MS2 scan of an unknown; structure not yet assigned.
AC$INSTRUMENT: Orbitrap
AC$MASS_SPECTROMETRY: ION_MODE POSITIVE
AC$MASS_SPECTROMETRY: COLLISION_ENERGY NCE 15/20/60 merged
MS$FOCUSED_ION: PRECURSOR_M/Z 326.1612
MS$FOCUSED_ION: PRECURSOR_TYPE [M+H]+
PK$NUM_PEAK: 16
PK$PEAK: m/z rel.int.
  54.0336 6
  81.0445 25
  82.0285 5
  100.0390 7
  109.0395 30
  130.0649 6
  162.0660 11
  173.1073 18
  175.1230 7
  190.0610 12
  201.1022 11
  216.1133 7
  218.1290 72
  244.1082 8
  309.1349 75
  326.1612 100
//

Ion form [M+H]+; neutral M computed as 326.1612 - 1.0073 = 325.1539.
Neutral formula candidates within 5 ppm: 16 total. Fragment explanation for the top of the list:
C17H19N5O2 +0.1 ppm, 100%
C9H21ClFN9O -0.7 ppm, 82%
C12H20ClN9 +2.8 ppm, 86%
C14H20FN5O3 -3.4 ppm, 97%
C15H24N3O3P -4.9 ppm, 97%
Formula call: C17H19N5O2 | +0.1 ppm | RDBE 11
Fragments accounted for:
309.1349 C17H17N4O2+, loss of ammonia (H3N)
218.1290 C12H16N3O+, loss of C5H4N2O
201.1022 C12H13N2O+, loss of C5H7N3O
190.0610 C9H8N3O2+, loss of C8H12N2
173.1073 C11H13N2+, loss of C6H7N3O2
109.0395 C5H5N2O+, loss of C12H15N3O
81.0445 C4H5N2+, loss of C13H15N3O2
Portions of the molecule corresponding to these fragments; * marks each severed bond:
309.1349 *C(=O)c1ccc(N2CCCCC2)c(NC(=O)c2ccnnc2)c1
218.1290 *Nc1cc(C(N)=O)ccc1N1CCCCC1
201.1022 *c1cc(C(N)=O)ccc1N1CCCCC1
173.1073 *Nc1cc(*)ccc1N1CCCCC1
Final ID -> NC(=O)c1ccc(N2CCCCC2)c(NC(=O)c2ccnnc2)c1 | C17H19N5O2
Closely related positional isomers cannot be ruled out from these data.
